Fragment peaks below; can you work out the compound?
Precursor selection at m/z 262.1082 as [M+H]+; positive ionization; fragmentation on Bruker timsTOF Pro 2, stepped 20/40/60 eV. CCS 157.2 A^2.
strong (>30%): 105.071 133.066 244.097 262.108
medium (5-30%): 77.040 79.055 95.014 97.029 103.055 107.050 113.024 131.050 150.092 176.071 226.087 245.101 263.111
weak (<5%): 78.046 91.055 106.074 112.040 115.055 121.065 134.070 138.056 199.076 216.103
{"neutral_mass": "261.1001", "precursor_ion": "C14H16NO4+", "fragments": "244.097 C14H14NO3+, 133.066 C9H9O+, 107.050 C7H7O+, 105.071 C8H9+, 77.040 C6H5+", "neutral_losses": "H2O (water) to 244.097", "diagnostic_ions": "77.040 = phenyl", "formula": "C14H15NO4", "rdbe": "8", "groups": "carboxylic acid, amide, benzene ring", "smiles": "C1c2ccccc2OCC1NC(=O)C1(C(=O)O)CC1"}
